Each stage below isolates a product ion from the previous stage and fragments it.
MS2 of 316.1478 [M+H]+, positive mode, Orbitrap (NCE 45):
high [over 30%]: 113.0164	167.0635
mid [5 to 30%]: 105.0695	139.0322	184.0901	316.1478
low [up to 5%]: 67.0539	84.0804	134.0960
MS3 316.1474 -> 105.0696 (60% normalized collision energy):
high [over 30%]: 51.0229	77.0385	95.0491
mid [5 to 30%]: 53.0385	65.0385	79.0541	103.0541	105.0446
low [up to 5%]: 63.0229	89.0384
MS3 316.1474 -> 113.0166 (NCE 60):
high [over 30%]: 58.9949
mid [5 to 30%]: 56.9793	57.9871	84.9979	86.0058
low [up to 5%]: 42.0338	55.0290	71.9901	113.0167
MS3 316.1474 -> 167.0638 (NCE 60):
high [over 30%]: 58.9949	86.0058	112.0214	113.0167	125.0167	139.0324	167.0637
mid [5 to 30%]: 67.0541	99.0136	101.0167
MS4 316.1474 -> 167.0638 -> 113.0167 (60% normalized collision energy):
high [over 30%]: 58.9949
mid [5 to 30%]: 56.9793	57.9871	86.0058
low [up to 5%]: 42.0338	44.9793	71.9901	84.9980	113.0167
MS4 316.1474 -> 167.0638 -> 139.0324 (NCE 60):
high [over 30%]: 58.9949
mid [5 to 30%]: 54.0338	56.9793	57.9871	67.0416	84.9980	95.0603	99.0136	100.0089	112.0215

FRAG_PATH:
C17H22N3OS+ -(C9H13N3OS)-> C8H9+
C17H22N3OS+ -(C13H17NO)-> C4H5N2S+
C17H22N3OS+ -(C9H11NO)-> C8H11N2S+ -(C4H6)-> C4H5N2S+
C17H22N3OS+ -(C9H11NO)-> C8H11N2S+ -(C2H4)-> C6H7N2S+
formula	C17H21N3OS
smiles	s1ccnc1N1CCCC1CNC(=O)Cc1cccc(C)c1
